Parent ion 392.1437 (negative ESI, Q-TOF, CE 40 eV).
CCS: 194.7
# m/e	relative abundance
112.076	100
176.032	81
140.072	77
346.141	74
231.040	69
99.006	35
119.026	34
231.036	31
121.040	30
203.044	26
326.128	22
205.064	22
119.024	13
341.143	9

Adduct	[M+HCOO]-
Neutral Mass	347.1457
Precursor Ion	C16H21F3N3O5-
Fragments	346.141 C15H19F3N3O3-, 140.072 C7H10NO2-, 121.040 C6H5N2O-, 112.076 C6H10NO-, 99.006 C2H2F3O-
Neutral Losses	CH2O2 (formic acid from the adduct) to 346.141
Formula	C15H20F3N3O3
Rdbe	6
Groups	alcohol; urea; pyridine; trifluoromethyl
Smiles	c1cc(CNC(=O)NC2CCC(CO)C2)cnc1OCC(F)(F)F
